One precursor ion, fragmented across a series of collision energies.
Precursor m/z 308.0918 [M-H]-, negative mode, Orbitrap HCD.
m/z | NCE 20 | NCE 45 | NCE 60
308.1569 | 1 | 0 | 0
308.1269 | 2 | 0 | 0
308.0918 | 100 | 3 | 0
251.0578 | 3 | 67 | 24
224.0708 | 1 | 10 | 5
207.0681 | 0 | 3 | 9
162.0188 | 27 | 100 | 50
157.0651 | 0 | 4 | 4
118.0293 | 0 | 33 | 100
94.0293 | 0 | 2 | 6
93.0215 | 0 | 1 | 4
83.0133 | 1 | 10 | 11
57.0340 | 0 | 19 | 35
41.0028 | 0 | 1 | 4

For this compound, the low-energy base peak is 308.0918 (C18H14NO4-) and the high-energy base peak is 118.0293 (C7H4NO-).
Label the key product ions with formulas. 251.0578 C15H9NO3-; 162.0188 C8H4NO3-; 118.0293 C7H4NO-; 57.0340 C3H5O-. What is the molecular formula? C18H15NO4. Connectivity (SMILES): CC(=O)CC(c1ccccc1)c1c(O)c2ncccc2oc1=O.
